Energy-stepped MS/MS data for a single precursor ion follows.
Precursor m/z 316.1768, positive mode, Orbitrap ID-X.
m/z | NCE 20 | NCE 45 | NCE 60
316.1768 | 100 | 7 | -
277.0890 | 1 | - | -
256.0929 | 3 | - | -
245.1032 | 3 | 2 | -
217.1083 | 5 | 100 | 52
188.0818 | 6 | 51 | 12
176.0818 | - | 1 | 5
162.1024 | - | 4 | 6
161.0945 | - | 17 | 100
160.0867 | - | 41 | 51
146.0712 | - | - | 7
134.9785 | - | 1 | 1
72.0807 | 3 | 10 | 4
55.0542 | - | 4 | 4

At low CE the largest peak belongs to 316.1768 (C16H22N5O2+); by high CE, 161.0945 (C9H11N3+) is largest.
{"adduct": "[M+H]+", "fragments": "217.1083 C11H13N4O+; 188.0818 C10H10N3O+; 161.0945 C9H11N3+; 160.0867 C9H10N3+", "formula": "C16H21N5O2", "smiles": "Cc1cc(C(=O)N2CC(=O)NCC2(C)C)c2c(C)nn(C)c2n1"}
